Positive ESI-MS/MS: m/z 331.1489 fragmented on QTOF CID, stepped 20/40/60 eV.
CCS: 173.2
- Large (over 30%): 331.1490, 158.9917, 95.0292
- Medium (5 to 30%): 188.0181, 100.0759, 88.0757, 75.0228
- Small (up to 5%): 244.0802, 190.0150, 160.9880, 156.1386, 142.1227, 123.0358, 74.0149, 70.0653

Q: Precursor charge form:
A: [M+H]+
Q: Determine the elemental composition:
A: C15H23FN2O3S
Q: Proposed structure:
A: CC(C)C(CNS(=O)(=O)c1cccc(F)c1)N1CCOCC1
